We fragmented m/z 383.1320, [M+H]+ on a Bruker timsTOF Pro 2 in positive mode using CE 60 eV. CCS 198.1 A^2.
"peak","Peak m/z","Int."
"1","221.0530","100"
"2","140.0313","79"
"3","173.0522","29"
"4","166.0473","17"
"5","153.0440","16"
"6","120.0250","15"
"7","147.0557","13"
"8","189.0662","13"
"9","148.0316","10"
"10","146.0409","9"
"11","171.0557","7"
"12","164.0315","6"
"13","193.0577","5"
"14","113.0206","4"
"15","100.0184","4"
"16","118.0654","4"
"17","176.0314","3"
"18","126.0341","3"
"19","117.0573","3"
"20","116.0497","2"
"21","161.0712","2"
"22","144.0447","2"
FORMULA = C20H16F2N4O2
GROUPS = amide; lactam; benzene ring; pyrazole; aryl fluoride
SMILES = Cc1cn(-c2c(F)cccc2F)nc1C(=O)Nc1ccc2c(c1)CCC(=O)N2
